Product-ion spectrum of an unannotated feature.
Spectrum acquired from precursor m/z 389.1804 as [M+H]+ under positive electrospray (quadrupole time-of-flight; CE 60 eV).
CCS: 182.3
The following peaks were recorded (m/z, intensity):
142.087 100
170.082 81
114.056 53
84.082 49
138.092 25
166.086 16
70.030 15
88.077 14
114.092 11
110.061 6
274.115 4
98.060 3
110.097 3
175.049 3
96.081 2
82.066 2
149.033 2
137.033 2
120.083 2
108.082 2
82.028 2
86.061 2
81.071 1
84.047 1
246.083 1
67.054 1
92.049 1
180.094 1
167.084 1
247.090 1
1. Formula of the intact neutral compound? C17H23F3N4O3
2. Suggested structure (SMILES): O=C(CCC(=O)N1CCCC(n2ccc(C(F)(F)F)n2)C1)N1CCOCC1
